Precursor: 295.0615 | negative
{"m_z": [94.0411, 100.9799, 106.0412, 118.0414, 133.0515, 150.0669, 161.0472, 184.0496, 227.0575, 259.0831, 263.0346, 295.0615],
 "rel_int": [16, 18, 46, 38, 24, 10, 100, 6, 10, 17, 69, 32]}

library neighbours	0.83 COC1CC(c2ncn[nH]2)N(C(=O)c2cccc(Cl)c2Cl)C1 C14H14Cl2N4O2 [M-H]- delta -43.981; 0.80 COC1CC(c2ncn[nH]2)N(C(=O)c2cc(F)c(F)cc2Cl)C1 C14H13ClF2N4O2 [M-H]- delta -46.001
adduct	[M-H]-
neutral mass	296.0676
formula	C12H13ClN4O3
fragments	263.0346 C11H8ClN4O2-; 259.0831 C12H11N4O3-; 161.0472 C7H5N4O-; 133.0515 C6H5N4-; 118.0414 C6H4N3-; 106.0412 C5H4N3-; 100.9799 C4H2ClO-; 94.0411 C4H4N3-
smiles	COC1CC(c2ncn[nH]2)N(C(=O)c2ccoc2Cl)C1
instrument	Bruker timsTOF Pro 2
collision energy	stepped 20/40/60 eV
ccs	165.0
